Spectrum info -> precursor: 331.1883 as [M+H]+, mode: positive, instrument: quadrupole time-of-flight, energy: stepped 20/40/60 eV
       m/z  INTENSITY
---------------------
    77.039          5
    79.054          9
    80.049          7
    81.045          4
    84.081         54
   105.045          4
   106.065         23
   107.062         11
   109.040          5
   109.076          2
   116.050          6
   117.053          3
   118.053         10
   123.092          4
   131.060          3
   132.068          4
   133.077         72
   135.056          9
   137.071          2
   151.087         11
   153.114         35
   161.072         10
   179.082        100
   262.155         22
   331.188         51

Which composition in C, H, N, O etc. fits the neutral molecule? C16H22N6O2. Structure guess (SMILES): O=C(c1c[nH]nc1C1CCOCC1)N1CCCC(n2ccnn2)C1.
